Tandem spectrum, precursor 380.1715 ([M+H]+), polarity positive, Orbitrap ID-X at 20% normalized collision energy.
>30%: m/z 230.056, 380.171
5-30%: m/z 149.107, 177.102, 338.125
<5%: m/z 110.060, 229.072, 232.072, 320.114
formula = C20H21N5O3
smiles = O=c1[nH]c(=O)c2cc(C(=O)N(Cc3ccccn3)C(C)C)cnc2n1C1CC1
